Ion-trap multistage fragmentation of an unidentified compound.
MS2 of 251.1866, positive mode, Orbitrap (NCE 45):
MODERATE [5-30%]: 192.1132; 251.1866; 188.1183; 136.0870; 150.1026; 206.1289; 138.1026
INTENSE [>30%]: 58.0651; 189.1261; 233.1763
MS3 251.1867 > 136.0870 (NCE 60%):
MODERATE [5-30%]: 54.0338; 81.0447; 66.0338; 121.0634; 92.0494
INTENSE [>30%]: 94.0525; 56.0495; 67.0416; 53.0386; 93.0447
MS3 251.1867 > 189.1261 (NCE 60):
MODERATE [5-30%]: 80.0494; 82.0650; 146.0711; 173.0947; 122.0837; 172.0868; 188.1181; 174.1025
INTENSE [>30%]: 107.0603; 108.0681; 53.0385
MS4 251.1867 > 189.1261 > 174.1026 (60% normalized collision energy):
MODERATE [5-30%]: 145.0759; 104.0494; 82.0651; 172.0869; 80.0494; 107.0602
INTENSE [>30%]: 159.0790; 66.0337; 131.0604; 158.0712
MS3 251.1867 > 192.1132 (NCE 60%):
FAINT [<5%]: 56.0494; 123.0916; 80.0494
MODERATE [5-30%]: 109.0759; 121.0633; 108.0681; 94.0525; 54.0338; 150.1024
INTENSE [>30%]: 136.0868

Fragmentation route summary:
C13H23N4O+ -(C6H13NO)-> C7H10N3+
C13H23N4O+ -(C2H8NO)-> C11H15N3+ -(CH3)-> C10H12N3+
C13H23N4O+ -(C3H9N)-> C10H14N3O+
Question: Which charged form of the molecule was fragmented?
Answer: [M+H]+
Question: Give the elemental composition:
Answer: C13H22N4O
Question: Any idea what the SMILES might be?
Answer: CCc1cc(N2CCC(O)(CN(C)C)C2)ncn1
